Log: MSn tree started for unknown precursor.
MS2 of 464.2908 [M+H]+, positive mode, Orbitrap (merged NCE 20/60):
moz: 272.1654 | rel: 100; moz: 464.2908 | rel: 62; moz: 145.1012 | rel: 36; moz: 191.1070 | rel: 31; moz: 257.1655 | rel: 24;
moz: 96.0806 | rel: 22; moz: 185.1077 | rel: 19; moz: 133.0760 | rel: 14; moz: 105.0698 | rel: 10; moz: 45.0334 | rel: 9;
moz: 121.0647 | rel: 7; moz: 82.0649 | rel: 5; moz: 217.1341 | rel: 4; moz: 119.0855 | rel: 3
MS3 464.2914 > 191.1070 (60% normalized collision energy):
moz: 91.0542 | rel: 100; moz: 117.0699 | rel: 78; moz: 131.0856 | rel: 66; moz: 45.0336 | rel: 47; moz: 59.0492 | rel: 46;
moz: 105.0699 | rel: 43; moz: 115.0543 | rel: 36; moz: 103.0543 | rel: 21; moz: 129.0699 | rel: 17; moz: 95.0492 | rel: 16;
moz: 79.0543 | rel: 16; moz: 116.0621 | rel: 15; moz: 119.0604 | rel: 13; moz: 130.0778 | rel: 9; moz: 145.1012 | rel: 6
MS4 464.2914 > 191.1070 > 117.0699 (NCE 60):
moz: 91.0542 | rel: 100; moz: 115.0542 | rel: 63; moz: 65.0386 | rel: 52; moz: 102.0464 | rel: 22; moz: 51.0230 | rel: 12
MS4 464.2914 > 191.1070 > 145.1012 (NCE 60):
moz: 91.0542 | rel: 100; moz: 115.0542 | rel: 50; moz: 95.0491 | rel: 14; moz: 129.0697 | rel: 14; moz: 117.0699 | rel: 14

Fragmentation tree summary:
C28H38N3O3+ -(C16H23N3O)-> C12H15O2+ -(C3H6O2)-> C9H9+
C28H38N3O3+ -(C16H23N3O)-> C12H15O2+ -(CH2O2)-> C11H13+
Q: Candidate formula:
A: C28H37N3O3
Q: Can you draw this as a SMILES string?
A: c1cccc2c1nc(C1CCN(CCc3ccc(C(C)(C)C(=O)O)cc3)CC1)n2CCOCC
Q: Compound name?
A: Bilastine
